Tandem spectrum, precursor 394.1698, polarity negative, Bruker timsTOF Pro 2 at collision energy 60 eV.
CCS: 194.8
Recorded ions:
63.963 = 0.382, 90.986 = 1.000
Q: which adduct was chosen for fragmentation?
[M+HCOO]-
MolecularFormula:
C19H27NO3S
Formula, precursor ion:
C20H28NO5S-
What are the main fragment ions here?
90.986 C2H3O2S-, 63.963 O2S-
Which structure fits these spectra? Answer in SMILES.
C1CCCCC1(CNC(=O)C1CCS(=O)(=O)C1)c1ccccc1C
